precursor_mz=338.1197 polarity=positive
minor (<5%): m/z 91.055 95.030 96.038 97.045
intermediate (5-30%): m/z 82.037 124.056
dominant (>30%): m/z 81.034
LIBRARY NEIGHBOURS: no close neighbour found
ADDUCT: [M+H]+
FORMULA: C20H16FNO3
FRAGMENTS: 124.056 C7H7FN+, 91.055 C7H7+, 81.034 C5H5O+
GROUPS: amide; benzene ring; furan; aryl fluoride
SMILES: O=C(C1Cc2ccccc2O1)N(Cc1ccco1)c1cccc(F)c1
INSTRUMENT: Bruker timsTOF Pro 2
COLLISION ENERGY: 60 eV
CCS: 175.4
